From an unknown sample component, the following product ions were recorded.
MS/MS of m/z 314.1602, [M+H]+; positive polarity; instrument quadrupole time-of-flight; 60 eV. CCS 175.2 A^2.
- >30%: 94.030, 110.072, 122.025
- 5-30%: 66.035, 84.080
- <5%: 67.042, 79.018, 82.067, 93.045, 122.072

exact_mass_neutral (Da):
313.1539
Can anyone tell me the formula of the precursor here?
C16H20N5O2+
Annotated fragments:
122.025 C6H4NO2+; 110.072 C5H8N3+; 94.030 C5H4NO+
Suggest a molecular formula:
C16H19N5O2
Determine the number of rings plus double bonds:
10
Translate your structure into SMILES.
Cc1ccc(NC2CCN(C(=O)c3ccc(O)nc3)CC2)nn1
